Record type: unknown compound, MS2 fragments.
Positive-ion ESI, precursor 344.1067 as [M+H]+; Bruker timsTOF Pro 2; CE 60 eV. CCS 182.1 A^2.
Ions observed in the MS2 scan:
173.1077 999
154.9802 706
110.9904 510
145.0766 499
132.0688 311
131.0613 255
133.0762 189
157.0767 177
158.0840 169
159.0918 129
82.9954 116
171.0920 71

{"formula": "C17H17N3O3S", "groups": "carboxylic acid; amide; benzene ring; thiophene; imidazole", "name": "5-{[3-(1-methyl-1H-1,3-benzodiazol-2-yl)propyl]carbamoyl}thiophene-2-carboxylic acid", "smiles": "Cn1c(CCCNC(=O)c2ccc(C(=O)O)s2)nc2ccccc21"}
